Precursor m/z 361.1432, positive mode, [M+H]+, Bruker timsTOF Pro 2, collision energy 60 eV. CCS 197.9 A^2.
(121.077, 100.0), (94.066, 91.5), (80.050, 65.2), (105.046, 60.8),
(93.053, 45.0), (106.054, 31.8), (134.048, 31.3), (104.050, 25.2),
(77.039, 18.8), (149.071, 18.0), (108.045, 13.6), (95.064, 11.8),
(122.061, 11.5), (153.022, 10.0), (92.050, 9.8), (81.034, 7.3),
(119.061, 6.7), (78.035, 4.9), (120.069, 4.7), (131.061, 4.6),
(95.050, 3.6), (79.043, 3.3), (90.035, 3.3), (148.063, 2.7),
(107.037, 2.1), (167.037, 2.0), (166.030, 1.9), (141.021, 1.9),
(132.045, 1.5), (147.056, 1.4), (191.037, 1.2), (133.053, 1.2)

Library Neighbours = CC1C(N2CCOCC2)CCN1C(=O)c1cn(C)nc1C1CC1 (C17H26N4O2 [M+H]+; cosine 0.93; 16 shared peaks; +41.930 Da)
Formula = C18H21ClN4O2
Precursor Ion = C18H22ClN4O2+
Smiles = Cn1cc(C2CC2C(=O)Nc2cccc(Cl)c2N2CCOCC2)cn1
